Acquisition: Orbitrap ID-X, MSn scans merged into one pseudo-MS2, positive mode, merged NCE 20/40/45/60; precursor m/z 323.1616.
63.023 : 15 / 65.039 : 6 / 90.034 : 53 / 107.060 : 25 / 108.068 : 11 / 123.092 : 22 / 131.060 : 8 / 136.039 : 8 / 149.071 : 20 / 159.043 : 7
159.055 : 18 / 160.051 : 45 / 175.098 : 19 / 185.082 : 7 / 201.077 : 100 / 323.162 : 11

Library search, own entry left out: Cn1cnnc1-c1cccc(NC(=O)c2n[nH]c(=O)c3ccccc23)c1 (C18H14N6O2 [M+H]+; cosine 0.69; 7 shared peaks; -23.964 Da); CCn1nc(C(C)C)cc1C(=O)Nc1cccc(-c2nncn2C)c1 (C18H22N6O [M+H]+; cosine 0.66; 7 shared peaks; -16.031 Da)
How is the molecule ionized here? [M+H]+
Formulas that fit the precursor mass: C17H18N6O (+0.4 ppm), C14H27O6P (-0.6 ppm), C17H26N2S2 (+1.8 ppm), C16H22F4O2 (-3.9 ppm), C15H23N4O2P (-4.8 ppm); 20 CHNOPSFCl formulas within 5 ppm
What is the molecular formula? C17H18N6O
Top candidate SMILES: CC(C)c1ncncc1C(=O)Nc1cccc(-c2nncn2C)c1
